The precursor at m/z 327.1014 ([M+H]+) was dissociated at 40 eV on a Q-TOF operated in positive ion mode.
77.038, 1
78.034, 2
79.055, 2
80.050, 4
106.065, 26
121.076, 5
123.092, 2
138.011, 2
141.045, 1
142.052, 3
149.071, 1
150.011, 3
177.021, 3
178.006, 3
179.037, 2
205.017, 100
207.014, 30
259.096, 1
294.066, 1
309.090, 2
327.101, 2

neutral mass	326.0934
formula	C17H15ClN4O
smiles	CC(NC(=O)c1cnn(-c2ccccc2Cl)c1)c1cccnc1
